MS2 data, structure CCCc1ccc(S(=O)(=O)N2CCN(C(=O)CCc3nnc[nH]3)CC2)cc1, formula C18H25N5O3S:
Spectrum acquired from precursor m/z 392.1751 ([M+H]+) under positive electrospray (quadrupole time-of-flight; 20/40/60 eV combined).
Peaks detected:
abundant, above 30% of base peak | 96.0560 [C4H6N3+],124.0511 [C5H6N3O+],269.1329 [C13H21N2O2S+],392.1758 [C18H26N5O3S+]
less abundant, 5-30% | 85.0764 [C4H9N2+]
low abundance, below 5% | 86.0838 [C4H10N2+],91.0547 [C7H7+],119.0862 [C9H11+]
